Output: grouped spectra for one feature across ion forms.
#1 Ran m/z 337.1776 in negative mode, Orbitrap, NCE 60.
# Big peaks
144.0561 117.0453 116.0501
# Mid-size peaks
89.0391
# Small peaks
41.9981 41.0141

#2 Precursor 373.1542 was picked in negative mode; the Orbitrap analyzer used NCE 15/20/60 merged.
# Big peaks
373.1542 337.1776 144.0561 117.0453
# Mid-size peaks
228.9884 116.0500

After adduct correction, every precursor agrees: 338.1849 from 337.1776 as [M-H]-; 338.1848 from 373.1542 as [M+Cl]-.
1. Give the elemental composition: C18H22N6O
2. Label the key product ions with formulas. from the [M-H]- precursor, 144.0561 C8H6N3-, 117.0453 C7H5N2-
3. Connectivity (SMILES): n1nn(CCNC(=O)c2cc(C(C)C)nn2C)cc1-c1ccccc1
